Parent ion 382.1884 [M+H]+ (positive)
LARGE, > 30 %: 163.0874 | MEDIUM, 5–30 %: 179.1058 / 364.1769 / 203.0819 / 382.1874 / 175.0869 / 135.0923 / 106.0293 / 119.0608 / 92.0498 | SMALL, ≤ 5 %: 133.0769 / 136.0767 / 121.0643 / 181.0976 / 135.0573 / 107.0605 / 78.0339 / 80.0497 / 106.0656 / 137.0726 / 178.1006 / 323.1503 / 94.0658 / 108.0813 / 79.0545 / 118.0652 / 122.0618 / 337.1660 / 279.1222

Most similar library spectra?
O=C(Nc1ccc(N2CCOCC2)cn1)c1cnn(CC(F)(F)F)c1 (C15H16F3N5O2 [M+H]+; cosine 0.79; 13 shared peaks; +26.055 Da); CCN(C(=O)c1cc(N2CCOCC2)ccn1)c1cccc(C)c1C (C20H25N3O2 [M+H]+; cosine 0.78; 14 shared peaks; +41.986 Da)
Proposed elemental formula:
C20H23N5O3
Inferred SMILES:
Cc1noc2nc(C(C)C)cc(C(=O)Nc3ccc(N4CCOCC4)cn3)c12
Annotated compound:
3-methyl-N-[5-(morpholin-4-yl)pyridin-2-yl]-6-(propan-2-yl)-[1,2]oxazolo[5,4-b]pyridine-4-carboxamide
Which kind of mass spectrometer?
Bruker timsTOF Pro 2
Energy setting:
40 eV
Collision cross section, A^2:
206.0
